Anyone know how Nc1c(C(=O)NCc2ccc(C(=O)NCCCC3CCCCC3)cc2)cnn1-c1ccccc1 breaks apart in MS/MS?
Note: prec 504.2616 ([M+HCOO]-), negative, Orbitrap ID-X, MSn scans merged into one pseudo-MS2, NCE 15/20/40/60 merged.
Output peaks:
Low abundance (up to 5%):
365.1975 [C21H25N4O2-]
Less abundant (5 to 30%):
65.0142 [C3HN2-] 117.0456 [C7H5N2-] 158.0722 [C9H8N3-] 299.1756 [C18H23N2O2-]
Abundant (over 30%):
458.2542 [C27H32N5O2-]
